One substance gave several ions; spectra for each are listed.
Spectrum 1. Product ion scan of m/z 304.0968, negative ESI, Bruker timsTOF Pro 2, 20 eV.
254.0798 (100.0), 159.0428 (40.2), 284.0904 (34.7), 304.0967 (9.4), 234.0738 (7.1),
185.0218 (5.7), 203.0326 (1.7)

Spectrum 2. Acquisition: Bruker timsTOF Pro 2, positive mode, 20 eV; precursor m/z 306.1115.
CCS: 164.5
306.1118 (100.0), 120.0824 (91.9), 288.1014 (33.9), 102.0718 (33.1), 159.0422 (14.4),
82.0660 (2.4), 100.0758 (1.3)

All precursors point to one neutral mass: 305.1041 from 304.0968 as [M-H]-, 305.1042 from 306.1115 as [M+H]+.
Formula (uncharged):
C14H15F4NO2
List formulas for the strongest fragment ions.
from the [M+H]+ precursor, 288.1014 C14H14F4NO+, 120.0824 C5H11FNO+, 102.0718 C5H9FN+
Substance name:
1-[(2S,4S)-4-fluoro-2-(hydroxymethyl)pyrrolidin-1-yl]-2-[3-(trifluoromethyl)phenyl]ethan-1-one
Enter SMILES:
FC(F)(F)c1cccc(CC(=O)N2CC(F)CC2CO)c1
